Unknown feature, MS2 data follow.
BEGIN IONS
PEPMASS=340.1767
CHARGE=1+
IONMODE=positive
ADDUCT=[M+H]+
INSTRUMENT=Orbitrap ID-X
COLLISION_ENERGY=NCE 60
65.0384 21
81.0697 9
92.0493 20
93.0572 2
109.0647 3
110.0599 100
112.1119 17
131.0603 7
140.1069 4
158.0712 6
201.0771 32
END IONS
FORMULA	C18H21N5O2
SMILES	CN1C(=O)N(c2ccnn2Cc2ccccn2)C(=O)C12CCCCC2
